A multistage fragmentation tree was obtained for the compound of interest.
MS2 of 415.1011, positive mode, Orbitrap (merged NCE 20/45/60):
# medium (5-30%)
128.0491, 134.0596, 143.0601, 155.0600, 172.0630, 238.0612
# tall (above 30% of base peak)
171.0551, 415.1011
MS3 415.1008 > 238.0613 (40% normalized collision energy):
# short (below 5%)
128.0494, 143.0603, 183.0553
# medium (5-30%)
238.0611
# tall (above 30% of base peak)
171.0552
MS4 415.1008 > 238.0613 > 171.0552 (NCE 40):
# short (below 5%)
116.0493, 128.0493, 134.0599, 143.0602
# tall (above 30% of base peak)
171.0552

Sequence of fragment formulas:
C20H14F3N4O3+ -(C7H6F3NO)-> C13H8N3O2+
{"adduct": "[M+H]+", "formula": "C20H13F3N4O3", "smiles": "O=C(Cc1nnc(-c2ccc3ncccc3c2)o1)Nc1ccc(OC(F)(F)F)cc1"}
